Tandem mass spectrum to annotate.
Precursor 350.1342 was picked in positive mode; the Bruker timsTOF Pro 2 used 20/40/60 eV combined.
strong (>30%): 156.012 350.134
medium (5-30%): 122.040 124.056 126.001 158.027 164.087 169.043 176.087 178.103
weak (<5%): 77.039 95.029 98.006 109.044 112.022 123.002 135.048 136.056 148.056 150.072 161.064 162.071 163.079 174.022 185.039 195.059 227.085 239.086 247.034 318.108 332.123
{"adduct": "[M+H]+", "formula": "C17H20FN3O2S", "smiles": "COCc1nc(C(=O)NCC2CCN(c3ccccc3F)C2)cs1"}
